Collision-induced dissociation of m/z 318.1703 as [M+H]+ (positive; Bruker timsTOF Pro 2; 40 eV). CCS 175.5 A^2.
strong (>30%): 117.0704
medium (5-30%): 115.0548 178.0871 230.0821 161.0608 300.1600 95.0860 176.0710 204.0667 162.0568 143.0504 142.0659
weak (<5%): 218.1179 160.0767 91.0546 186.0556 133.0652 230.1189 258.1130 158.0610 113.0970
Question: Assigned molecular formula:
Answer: C18H23NO4
Question: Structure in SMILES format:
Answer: C(C)C1OCCCC1C(=O)N1CCc2c(cccc2C(=O)O)C1
Question: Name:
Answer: 2-(2-ethyloxane-3-carbonyl)-1,2,3,4-tetrahydroisoquinoline-5-carboxylic acid
